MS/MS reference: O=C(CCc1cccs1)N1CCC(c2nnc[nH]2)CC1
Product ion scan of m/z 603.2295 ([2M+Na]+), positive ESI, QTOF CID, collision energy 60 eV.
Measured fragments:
313.1095 <100> (C14H18N4NaOS+); 133.0864 <14> (C7H12NNa+); 109.0748 <7>; 266.1269 <4>
Collision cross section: 233.0
